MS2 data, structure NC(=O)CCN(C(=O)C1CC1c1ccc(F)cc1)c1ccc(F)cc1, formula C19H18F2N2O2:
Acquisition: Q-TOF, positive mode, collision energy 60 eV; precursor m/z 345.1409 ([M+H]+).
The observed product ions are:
163.056 Th, 6 (C10H8FO+); 145.045 Th, 100; 135.061 Th, 34; 133.045 Th, 25 (C9H6F+); 125.039 Th, 21 (C10H5+); 124.057 Th, 11; 115.055 Th, 54 (C9H7+); 109.045 Th, 31 (C7H6F+)
CCS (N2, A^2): 179.8
